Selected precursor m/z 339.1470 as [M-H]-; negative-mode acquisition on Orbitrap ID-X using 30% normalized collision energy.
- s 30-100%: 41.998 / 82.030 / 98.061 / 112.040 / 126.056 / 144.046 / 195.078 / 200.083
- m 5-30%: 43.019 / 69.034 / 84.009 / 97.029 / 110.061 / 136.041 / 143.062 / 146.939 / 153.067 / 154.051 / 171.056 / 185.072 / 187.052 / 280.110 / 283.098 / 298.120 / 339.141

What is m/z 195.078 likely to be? C9H11N2O3-
Candidate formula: C18H20N4O3
Calc. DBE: 11
Connectivity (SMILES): Cc1noc(C)c1CC(=O)NCC(O)c1ccc(-n2cccn2)cc1
